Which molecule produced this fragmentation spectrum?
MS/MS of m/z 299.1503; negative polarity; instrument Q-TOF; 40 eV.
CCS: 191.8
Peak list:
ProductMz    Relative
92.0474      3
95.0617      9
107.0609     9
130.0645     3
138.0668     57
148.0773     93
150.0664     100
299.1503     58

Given [M-H]-, one obtains M = 299.1503 + 1.0073 = 300.1576 Da.
Mass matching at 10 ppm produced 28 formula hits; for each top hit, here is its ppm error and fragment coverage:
C16H20N4O2 -3.5 ppm, 100%
C12H16N10 +5.5 ppm, 99%
C13H21FN4O3 -7.3 ppm, 100%
C11H20N6O4 +9.9 ppm, 100%
Tie-break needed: C16H20N4O2 = C11H20N6O4 on fragment coverage. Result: C16H20N4O2 (-3.5 ppm, RDBE 9).
Interpreting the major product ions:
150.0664 C7H8N3O-, loss of C9H11NO
148.0773 C9H10NO-, loss of C7H9N3O
138.0668 C6H8N3O-, loss of C10H11NO
Proposed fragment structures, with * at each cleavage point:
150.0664 *CCC(CC*)c1nc(=O)[nH][nH]1
148.0773 *N(*)C(=O)c1cccc(C)c1C
The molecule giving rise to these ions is N1(C(=O)c2cccc(C)c2C)CCC(c2nc(=O)[nH][nH]2)CC1 (C16H20N4O2).
